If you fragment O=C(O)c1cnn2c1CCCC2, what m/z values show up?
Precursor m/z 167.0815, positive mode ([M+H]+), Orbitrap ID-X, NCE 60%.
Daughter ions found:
over 30%: 42.0337 / 69.0444 [C3H5N2+] / 81.0444 [C4H5N2+] / 94.0648 / 125.0343 [C5H5N2O2+]
5 to 30%: 54.0336 / 97.0393 [C4H5N2O+] / 121.0758 [C7H9N2+]
